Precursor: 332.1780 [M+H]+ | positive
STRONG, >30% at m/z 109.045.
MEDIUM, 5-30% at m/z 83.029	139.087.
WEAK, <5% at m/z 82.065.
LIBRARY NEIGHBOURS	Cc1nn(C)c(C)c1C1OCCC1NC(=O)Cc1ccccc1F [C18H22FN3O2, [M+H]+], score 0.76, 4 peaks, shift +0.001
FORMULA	C18H22FN3O2
FRAGMENTS	109.045 C7H6F+
DIAGNOSTIC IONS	109.045 = fluorobenzyl
SMILES	Cc1noc(C2CCCN(C(=O)C(C)Cc3cccc(F)c3)C2)n1
NAME	3-(3-fluorophenyl)-2-methyl-1-[3-(3-methyl-1,2,4-oxadiazol-5-yl)piperidin-1-yl]propan-1-one
INSTRUMENT	Bruker timsTOF Pro 2
COLLISION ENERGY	60 eV
CCS	170.7
